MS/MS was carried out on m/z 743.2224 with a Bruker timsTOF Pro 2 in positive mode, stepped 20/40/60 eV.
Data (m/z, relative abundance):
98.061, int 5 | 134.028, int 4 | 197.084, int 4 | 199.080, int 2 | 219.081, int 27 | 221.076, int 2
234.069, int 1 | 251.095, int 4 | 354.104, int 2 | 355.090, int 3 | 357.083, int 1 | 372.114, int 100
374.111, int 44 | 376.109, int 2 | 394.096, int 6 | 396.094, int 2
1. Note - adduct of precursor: [2M+H]+
2. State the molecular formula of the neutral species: C16H22ClN3O3S
3. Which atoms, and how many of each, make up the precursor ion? C32H45Cl2N6O6S2+
4. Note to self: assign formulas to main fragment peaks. 372.114 C16H23ClN3O3S+, 251.095 C13H16ClN2O+, 197.084 C10H14ClN2+, 134.028 C4H8NO2S+, 98.061 C5H8NO+
5. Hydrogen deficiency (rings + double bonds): 7
6. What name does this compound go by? 2-{3-[2-(3-chlorophenyl)piperazin-1-yl]-3-oxopropyl}-1lambda6,2-thiazolidine-1,1-dione
7. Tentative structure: O=C(CCN1CCCS1(=O)=O)N1CCNCC1c1cccc(Cl)c1
